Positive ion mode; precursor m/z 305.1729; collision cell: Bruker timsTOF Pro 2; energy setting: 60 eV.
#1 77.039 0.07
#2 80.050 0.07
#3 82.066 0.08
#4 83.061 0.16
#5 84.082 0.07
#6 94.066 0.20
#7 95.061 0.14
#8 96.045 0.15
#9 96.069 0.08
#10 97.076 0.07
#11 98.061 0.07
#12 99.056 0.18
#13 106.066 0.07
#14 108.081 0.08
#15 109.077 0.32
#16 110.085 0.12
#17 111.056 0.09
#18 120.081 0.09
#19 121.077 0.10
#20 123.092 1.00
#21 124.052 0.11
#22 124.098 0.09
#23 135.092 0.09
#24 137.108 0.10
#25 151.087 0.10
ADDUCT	[M+H]+
FORMULA	C14H20N6O2
SMILES	Cc1c(C(=O)NC2CCCC2Oc2cnn(C)c2)nnn1C
